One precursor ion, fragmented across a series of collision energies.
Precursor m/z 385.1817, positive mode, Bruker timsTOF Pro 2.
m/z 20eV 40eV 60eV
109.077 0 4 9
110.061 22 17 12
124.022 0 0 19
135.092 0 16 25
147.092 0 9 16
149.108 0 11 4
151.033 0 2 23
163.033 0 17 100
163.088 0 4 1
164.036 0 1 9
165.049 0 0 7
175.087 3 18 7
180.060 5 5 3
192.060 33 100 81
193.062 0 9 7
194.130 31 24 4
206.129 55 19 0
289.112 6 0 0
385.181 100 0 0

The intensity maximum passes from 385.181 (C19H25N6OS+) at low energy to 163.033 (C8H7N2S+) at high energy.
1. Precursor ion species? [M+H]+
2. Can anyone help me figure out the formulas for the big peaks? 206.129 C11H16N3O+, 194.130 C10H16N3O+, 192.060 C9H10N3S+, 175.087 C10H11N2O+, 163.033 C8H7N2S+, 151.033 C7H7N2S+, 149.108 C9H13N2+, 147.092 C9H11N2+
3. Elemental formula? C19H24N6OS
4. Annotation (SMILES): Cc1nc(NCC2CC(=O)N(C)C2c2cnn(C)c2C)c2c(C)csc2n1
